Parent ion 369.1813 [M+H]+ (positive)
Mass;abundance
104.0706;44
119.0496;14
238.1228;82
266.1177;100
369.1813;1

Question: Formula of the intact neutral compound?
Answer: C21H24N2O4
Question: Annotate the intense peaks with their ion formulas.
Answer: 266.1177 C17H16NO2+; 238.1228 C16H16NO+; 104.0706 C4H10NO2+
Question: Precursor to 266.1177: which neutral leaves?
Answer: C4H9NO2
Question: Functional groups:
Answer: ester, amide, methoxy, benzene ring
Question: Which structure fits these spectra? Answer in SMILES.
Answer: COC(=O)CCNC(=O)C(Cc1ccccc1)NC(=O)c1ccc(C)cc1
Question: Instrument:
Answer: Orbitrap ID-X
Question: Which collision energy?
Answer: 15% (normalized)
